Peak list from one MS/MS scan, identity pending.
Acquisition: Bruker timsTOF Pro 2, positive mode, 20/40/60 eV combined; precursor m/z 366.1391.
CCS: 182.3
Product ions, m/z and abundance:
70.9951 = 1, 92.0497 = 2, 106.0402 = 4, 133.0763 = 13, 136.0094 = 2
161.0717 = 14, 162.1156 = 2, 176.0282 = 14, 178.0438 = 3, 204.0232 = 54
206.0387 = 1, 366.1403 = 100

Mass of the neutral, [M+H]+ basis: 366.1391 - 1.0073 = 365.1318 Da
Candidates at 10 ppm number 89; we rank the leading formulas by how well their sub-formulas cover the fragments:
C14H22F2N3O4P +0.6 ppm, 100%
C16H20FN5O2S -1.0 ppm, 100%
C13H18F3N5O4 +2.0 ppm, 100%
C19H19N5OS +2.2 ppm, 100%
C17H24N3O2PS -2.4 ppm, 100%
Explained-intensity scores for C19H19N5OS and C13H18F3N5O4 are indistinguishable; the molecular formula is C19H19N5OS (+2.2 ppm, RDBE 13).
Main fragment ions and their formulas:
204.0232 C9H6N3OS+, loss of C10H14N2
178.0438 C8H8N3S+, loss of C11H12N2O
176.0282 C8H6N3S+, loss of C11H14N2O
161.0717 C9H9N2O+, loss of C10H11N3S
133.0763 C8H9N2+, loss of C11H11N3OS
Matched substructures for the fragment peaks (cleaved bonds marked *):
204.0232 *C(=O)c1sc(-c2ncccn2)nc1C
178.0438 *c1sc(-c2ncccn2)nc1C
176.0282 *c1sc(-c2ncccn2)nc1C
Candidate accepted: Cc1nc(-c2ncccn2)sc1C(=O)N1CCCN(C)c2ccccc21, C19H19N5OS.
